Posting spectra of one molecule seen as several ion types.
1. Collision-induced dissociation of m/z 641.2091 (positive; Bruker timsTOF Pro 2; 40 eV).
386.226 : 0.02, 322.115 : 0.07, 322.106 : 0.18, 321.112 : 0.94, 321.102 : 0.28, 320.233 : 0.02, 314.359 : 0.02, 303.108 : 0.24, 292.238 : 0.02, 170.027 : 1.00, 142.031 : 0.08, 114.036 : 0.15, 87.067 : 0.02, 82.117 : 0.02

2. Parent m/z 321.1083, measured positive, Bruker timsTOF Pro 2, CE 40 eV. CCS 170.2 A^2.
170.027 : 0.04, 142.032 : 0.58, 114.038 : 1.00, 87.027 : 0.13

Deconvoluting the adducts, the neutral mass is 320.1009 from 641.2091 as [2M+H]+; 320.1010 from 321.1083 as [M+H]+.
{"formula": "C13H18F2N2O3S", "fragments": "from the [M+H]+ precursor, 170.027 C7H8NO2S+, 142.032 C6H8NOS+, 114.038 C5H8NS+", "name": "rac-N-[(1R,2S)-3,3-difluoro-2-hydroxycyclohexyl]-2-(4,5-dimethyl-2-oxo-2,3-dihydro-1,3-thiazol-3-yl)acetamide", "smiles": "Cc1sc(=O)n(CC(=O)NC2CCCC(F)(F)C2O)c1C"}
